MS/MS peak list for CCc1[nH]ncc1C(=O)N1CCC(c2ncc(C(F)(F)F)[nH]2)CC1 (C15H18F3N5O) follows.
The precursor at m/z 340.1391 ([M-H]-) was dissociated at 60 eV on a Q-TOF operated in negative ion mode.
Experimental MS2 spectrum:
218.0807: 54, 218.0912: 100
